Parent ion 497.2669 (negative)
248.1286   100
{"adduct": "[2M-H]-", "formula": "C14H19NO3", "fragments": "248.1286 C14H18NO3-", "instrument": "Bruker timsTOF Pro 2", "collision_energy": "stepped 20/40/60 eV", "ccs": "225.4"}
